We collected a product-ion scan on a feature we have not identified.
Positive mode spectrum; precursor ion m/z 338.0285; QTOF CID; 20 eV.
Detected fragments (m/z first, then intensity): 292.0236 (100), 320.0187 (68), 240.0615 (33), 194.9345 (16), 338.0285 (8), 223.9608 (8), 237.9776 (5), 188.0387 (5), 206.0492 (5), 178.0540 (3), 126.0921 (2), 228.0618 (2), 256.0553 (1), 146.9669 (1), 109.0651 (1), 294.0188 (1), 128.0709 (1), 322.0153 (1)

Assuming [M+H]+, subtracting the adduct gives 338.0285 - 1.0073 = 337.0212 Da for the neutral.
Formula: C12H16ClNO4S2, +0.9 ppm, RDBE 5 (one of 101 candidates at 10 ppm).
Main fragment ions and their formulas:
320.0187 C12H15ClNO3S2+, loss of water (H2O)
292.0236 C11H15ClNO2S2+, loss of formic acid (or H2O + CO) (CH2O2)
237.9776 C7H9ClNO2S2+, loss of C5H8O2
223.9608 C6H7ClNO2S2+, loss of C6H10O2
194.9345 C5H4ClO2S2+, loss of C7H13NO2
Output: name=rac-(3R,6S)-1-[(5-chloro-4-methylthiophen-2-yl)sulfonyl]-6-methylpiperidine-3-carboxylic acid; formula=C12H16ClNO4S2; smiles=Cc1cc(S(=O)(=O)N2CC(C(=O)O)CCC2C)sc1Cl
